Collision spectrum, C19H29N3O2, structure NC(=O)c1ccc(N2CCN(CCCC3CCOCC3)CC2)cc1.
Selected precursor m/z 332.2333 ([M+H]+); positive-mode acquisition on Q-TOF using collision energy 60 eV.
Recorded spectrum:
77.0394 : 12 (C6H5+),
79.0552 : 7 (C6H7+),
91.0548 : 10 (C7H7+),
103.0185 : 7 (C7H3O+),
103.0554 : 10 (C8H7+),
117.0588 : 8 (C8H7N+),
118.0656 : 32 (C8H8N+),
120.0820 : 69 (C8H10N+),
132.0453 : 8 (C8H6NO+),
147.0560 : 15 (C8H7N2O+),
163.0872 : 100 (C9H11N2O+),
189.1029 : 7 (C11H13N2O+)
Ion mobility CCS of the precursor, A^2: 195.5
